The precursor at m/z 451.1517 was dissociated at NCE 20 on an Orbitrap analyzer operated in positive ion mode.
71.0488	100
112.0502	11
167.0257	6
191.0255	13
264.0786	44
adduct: [M+H]+
neutral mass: 450.1445
formula: C23H27ClO7
smiles: OCC1OC(c2ccc(Cl)c(Cc3ccc(OC4CCOC4)cc3)c2)C(O)C(O)C1O
name: Empagliflozin
